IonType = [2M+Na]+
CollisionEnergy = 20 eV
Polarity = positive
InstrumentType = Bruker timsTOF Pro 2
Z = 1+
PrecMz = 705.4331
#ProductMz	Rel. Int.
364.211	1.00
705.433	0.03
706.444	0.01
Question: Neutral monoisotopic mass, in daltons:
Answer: 341.2216
Question: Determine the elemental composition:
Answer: C19H27N5O
Question: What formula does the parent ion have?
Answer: C38H54N10NaO2+
Question: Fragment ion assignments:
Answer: 364.211 C19H27N5NaO+
Question: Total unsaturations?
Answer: 9
